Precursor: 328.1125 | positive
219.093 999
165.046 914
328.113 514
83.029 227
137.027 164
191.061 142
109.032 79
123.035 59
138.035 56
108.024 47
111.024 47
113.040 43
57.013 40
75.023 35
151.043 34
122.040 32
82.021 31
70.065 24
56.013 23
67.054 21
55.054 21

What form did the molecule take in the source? [M+H]+. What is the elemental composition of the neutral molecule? C14H18FN3O3S. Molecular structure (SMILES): CN(C1CCN(c2nc3ccc(F)cc3o2)CC1)S(C)(=O)=O. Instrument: Orbitrap ID-X, MSn scans merged into one pseudo-MS2. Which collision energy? NCE 20/30/40/60 merged.
